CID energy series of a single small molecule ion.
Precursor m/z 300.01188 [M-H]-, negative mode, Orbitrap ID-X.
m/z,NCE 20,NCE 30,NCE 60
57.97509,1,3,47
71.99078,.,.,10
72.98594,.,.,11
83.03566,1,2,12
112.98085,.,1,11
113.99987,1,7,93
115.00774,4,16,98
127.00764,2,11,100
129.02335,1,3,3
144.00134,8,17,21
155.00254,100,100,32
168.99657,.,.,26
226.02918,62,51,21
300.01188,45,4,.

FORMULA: C10H9ClFN5OS
CLASS: Anilides
SMILES: Nc1nc(SCC(=O)Nc2ccc(F)c(Cl)c2)n[nH]1
